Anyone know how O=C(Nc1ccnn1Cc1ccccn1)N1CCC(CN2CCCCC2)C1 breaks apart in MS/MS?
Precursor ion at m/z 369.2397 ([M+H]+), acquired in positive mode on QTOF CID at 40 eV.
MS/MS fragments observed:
mz;height (%);ion
201.0777;100;C10H9N4O+
169.1706;29;C10H21N2+
92.0499;26;C6H6N+
98.0974;5;C6H12N+
84.0810;2;C5H10N+
